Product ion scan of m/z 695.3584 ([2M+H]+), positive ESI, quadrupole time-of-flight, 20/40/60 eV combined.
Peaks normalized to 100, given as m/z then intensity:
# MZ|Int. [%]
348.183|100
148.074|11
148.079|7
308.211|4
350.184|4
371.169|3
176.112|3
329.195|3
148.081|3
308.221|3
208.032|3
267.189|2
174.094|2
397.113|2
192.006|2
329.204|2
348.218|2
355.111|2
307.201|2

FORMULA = C20H21N5O
FRAGMENTS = 348.183 C20H22N5O+, 148.074 C9H10NO+
SMILES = c1(C(=O)N2CCn3c(nnc3-c3ccccc3)C2)cccc(N(C)C)c1
